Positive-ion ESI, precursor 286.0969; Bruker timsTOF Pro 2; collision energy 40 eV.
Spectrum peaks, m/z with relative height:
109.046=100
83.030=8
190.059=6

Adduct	[M+H]+
Precursor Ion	C13H12F4N3+
Fragments	190.059 C7H7F3N3+, 109.046 C7H6F+
Formula	C13H11F4N3
Groups	aniline nitrogen; benzene ring; pyrimidine; trifluoromethyl; aryl fluoride
Name	N-[(3-fluorophenyl)methyl]-4-methyl-6-(trifluoromethyl)pyrimidin-2-amine
Smiles	Cc1cc(C(F)(F)F)nc(NCc2cccc(F)c2)n1
